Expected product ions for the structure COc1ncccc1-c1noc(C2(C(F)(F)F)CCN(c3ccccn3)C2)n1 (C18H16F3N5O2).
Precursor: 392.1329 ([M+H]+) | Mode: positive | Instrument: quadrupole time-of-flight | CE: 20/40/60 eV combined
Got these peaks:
78.0339 (174, C5H4N+), 89.0200 (124, C4H3F2+), 107.0607 (47, C6H7N2+), 109.0264 (189, C4H4F3+), 117.0153 (37), 119.0608 (71, C7H7N2+), 137.0214 (416), 145.0766 (39, C9H9N2+), 146.0838 (36), 175.0670 (160, C10H8FN2+), 193.0579 (33, C7H8F3N2O+), 195.0733 (305, C10H9F2N2+), 214.0707 (35), 215.0795 (585, C10H10F3N2+), 243.0743 (903), 392.1336 (999, C18H17F3N5O2+)
Ion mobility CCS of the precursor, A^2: 181.4
